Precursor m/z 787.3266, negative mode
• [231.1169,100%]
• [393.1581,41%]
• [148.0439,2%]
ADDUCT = [2M-H]-
FORMULA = C18H26N4O4S
SMILES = NC(=O)c1cccc(NC(=O)N2CCCC(S(=O)(=O)NC3CCCC3)C2)c1
INSTRUMENT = Bruker timsTOF Pro 2
COLLISION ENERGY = stepped 20/40/60 eV
CCS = 274.0
